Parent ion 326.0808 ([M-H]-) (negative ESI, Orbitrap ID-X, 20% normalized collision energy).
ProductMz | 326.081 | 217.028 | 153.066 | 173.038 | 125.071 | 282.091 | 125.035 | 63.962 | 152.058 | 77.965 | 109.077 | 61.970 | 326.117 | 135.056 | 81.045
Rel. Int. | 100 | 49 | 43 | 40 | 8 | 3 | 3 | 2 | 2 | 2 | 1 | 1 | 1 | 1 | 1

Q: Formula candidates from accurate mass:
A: C7H15F5N5O2P (-0.8 ppm), C15H14N5O2P (-1.3 ppm), C13H17N3O5S (-2.5 ppm), C13H23ClFNOS2 (-3.9 ppm), C10H19Cl2N5O3 (+4.8 ppm); 35 CHNOPSFCl formulas within 5 ppm
Q: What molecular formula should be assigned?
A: C13H17N3O5S
Q: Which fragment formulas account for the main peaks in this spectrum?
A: 217.028 C7H9N2O4S-; 173.038 C6H9N2O2S-; 153.066 C7H9N2O2-; 125.071 C6H9N2O-
Q: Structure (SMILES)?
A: CCN1C=C(C(=O)OCc2c(C)noc2C)C(C)=NS1(=O)=O
Q: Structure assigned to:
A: (3,5-DIMETHYL-4-ISOXAZOLYL)METHYL 2-ETHYL-5-METHYL-2H-1,2,6-THIADIAZINE-4-CARBOXYLATE 1,1-DIOXIDE
